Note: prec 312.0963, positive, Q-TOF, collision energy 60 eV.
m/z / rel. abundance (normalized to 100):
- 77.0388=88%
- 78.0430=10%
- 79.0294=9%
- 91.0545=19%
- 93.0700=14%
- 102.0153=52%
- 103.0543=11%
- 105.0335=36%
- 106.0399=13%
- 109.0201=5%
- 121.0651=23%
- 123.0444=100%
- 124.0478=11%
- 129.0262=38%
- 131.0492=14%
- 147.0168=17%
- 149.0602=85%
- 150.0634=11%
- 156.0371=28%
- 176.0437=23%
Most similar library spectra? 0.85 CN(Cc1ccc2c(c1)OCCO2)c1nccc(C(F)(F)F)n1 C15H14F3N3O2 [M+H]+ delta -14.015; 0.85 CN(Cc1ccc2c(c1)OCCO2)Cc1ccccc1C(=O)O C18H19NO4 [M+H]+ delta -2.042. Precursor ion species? [M+H]+. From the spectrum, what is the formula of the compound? C14H12F3N3O2. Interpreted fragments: 176.0437 C6H5F3N3+; 156.0371 C6H4F2N3+; 149.0602 C9H9O2+; 129.0262 C5H3F2N2+; 123.0444 C7H7O2+; 121.0651 C8H9O+; 105.0335 C7H5O+; 77.0388 C6H5+. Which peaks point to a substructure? 91.0545 = benzyl/tropylium, 77.0388 = phenyl. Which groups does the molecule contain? benzene ring, pyrimidine, trifluoromethyl. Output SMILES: FC(F)(F)c1ccnc(NCc2ccc3c(c2)OCCO3)n1.
